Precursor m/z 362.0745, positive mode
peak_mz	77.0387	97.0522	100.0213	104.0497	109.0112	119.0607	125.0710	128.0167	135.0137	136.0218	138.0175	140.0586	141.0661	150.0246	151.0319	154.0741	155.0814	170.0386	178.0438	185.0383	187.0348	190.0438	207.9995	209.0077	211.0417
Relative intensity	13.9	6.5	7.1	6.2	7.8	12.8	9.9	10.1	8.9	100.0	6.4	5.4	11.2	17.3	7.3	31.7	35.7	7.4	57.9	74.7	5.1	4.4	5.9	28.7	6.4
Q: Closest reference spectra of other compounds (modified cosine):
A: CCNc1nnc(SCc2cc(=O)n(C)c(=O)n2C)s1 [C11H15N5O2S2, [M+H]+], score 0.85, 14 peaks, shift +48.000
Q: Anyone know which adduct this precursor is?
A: [M+H]+
Q: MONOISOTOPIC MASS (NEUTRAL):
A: 361.0667
Q: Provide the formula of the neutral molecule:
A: C15H15N5O2S2
Q: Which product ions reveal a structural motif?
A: 77.0387 = phenyl
Q: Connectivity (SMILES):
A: Cn1c(CSc2nnc(Nc3ccccc3)s2)cc(=O)n(C)c1=O
Q: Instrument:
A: Bruker timsTOF Pro 2
Q: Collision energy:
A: 40 eV
Q: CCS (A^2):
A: 177.7
